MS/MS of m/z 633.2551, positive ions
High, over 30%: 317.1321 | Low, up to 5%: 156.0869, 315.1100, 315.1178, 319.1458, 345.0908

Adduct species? [2M+H]+
Identify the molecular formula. C17H20N2O2S
What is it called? 3-{[(2R,3S)-2-phenyloxolan-3-yl]methyl}-1-[(thiophen-3-yl)methyl]urea
Structure, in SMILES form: O=C(NCc1ccsc1)NCC1CCOC1c1ccccc1
Which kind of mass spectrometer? Bruker timsTOF Pro 2
CE: 20 eV
CCS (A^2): 241.3
